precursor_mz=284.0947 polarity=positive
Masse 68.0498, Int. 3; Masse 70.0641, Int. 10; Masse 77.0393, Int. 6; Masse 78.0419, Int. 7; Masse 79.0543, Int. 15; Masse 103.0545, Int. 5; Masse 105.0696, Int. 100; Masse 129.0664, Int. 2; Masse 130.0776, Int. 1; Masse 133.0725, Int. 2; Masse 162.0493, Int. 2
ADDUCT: [M+H]+
NEUTRAL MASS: 283.0878
FORMULA: C13H17NO4S
FRAGMENTS: 105.0696 C8H9+; 103.0545 C8H7+; 77.0393 C6H5+; 70.0641 C4H8N+; 68.0498 C4H6N+
SMILES: C=CCN(CC(=O)O)S(=O)(=O)c1ccc(C)c(C)c1
INSTRUMENT: Bruker timsTOF Pro 2
COLLISION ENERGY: 40 eV
CCS: 157.9
